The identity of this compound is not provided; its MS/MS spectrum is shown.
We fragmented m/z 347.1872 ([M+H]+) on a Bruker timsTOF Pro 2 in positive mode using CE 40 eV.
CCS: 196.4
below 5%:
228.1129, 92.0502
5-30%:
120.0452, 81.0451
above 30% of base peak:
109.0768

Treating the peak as [M+H]+ leaves a neutral of 347.1872 - 1.0073 = 346.1799 Da.
Formula: C21H22N4O, +1.6 ppm, RDBE 13 (one of 45 candidates at 10 ppm).
MS2 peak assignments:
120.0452 C7H6NO+, loss of C14H17N3
109.0768 C6H9N2+, loss of C15H14N2O
81.0451 C4H5N2+, loss of C17H18N2O
Taken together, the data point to 4-(2,3-dihydro-1H-indole-1-carbonyl)-N-[(1-ethyl-1H-imidazol-2-yl)methyl]aniline (C21H22N4O; CCn1ccnc1CNc1ccc(C(=O)N2CCc3ccccc32)cc1).
